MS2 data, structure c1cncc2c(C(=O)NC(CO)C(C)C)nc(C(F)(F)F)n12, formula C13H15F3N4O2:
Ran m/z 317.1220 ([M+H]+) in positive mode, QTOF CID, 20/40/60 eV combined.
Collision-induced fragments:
dominant [> 30 %]: 214.0231 [C8H3F3N3O+]. intermediate [5–30 %]: 92.0137, 231.0497 [C8H6F3N4O+], 243.0498 [C9H6F3N4O+], 299.1124 [C13H14F3N4O+], 317.1232 [C13H16F3N4O2+]. minor [≤ 5 %]: 91.0296, 119.0247, 166.0217, 186.0282 [C7H3F3N3+], 213.0393 [C8H4F3N4+], 232.0413.
